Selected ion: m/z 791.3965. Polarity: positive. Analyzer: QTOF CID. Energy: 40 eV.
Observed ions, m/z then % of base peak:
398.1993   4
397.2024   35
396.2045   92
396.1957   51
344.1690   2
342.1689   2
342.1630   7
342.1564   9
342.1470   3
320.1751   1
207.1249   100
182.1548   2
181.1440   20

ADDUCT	[2M+H]+
NEUTRAL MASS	395.1933
FORMULA	C19H24F3N5O
FRAGMENTS	181.1440 C9H17N4+
SMILES	CC(NC(=O)NCCc1nnc2n1CCCCC2)c1ccc(C(F)(F)F)cc1
